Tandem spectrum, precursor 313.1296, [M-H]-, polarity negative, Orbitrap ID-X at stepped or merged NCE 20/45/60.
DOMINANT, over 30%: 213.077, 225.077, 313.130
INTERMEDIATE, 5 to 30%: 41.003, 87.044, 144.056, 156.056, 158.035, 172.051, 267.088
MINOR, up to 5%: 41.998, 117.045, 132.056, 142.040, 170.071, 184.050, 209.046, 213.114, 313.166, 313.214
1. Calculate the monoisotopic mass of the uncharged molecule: 314.1379
2. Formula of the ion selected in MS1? C16H17N4O3-
3. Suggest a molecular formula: C16H18N4O3
4. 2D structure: CCOC(=O)CCc1c(C)[nH]n(-c2nc3ccccc3[nH]2)c1=O
